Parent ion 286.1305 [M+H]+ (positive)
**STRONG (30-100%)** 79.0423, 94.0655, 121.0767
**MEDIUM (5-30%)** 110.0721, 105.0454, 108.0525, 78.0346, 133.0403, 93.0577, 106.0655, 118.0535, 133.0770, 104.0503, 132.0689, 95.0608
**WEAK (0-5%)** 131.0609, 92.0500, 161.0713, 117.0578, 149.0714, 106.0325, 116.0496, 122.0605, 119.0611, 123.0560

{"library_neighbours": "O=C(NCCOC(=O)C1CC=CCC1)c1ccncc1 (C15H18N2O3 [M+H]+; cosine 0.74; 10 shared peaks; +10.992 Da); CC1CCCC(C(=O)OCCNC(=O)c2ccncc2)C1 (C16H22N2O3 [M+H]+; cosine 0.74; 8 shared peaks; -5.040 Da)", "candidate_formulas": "C14H15N5O2 (+2.3 ppm), C14H23NOS2 (+3.9 ppm), C10H21ClFN3O3 (-8.2 ppm), C7H20FN7S2 (+9.3 ppm), C11H25ClNO3P (-9.9 ppm); 22 CHNOPSFCl formulas within 10 ppm", "formula": "C14H15N5O2", "smiles": "c1(C(=O)NC2CCN(c3cnn(C)c3)C2=O)ccncc1", "instrument": "Bruker timsTOF Pro 2", "collision_energy": "60 eV", "ccs": "179.1"}
